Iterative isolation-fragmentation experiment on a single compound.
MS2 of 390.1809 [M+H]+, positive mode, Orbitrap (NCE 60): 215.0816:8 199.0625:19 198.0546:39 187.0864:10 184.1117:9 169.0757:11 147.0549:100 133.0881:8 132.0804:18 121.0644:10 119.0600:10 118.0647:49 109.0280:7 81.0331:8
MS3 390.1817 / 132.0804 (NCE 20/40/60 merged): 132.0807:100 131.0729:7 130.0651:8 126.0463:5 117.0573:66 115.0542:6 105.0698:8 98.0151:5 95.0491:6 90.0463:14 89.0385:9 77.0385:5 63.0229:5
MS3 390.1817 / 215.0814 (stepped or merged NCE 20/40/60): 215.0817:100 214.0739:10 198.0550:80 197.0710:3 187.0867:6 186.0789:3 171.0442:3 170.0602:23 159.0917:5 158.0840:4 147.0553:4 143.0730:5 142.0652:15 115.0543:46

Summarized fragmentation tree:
C23H24N3O3+, minus C14H14N2O3 gives C9H10N+
C23H24N3O3+, minus C11H13NO gives C12H11N2O2+
Best-fit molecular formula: C23H23N3O3
What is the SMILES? CC(=O)Nc1ccc(NC(=O)c2ccoc2CN2c3ccccc3CC2C)cc1
